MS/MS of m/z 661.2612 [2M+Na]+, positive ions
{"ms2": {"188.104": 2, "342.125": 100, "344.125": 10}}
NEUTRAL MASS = 319.1354
FORMULA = C16H21N3O2S
SMILES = Cc1cc(C)cc(OCCNC(=O)NC(C)c2nccs2)c1
INSTRUMENT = Bruker timsTOF Pro 2
COLLISION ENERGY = stepped 20/40/60 eV
CCS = 249.0
